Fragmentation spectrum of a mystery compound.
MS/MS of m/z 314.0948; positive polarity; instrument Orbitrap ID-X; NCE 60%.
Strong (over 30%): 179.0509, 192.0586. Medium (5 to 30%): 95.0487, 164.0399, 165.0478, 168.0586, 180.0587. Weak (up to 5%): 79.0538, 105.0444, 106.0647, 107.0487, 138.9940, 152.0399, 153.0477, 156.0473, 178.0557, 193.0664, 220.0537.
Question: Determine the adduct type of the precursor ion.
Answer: [M+H]+
Question: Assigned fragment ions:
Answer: 192.0586 C9H10N3S+; 180.0587 C8H10N3S+; 179.0509 C8H9N3S+; 165.0478 C8H9N2S+; 164.0399 C8H8N2S+
Question: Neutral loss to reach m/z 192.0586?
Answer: C7H6O2
Question: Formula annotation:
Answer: C16H15N3O2S
Question: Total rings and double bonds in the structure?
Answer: 11
Question: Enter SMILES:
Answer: n1c(C)cc(C)c2sc(NC(=O)COc3ccccc3)nc12
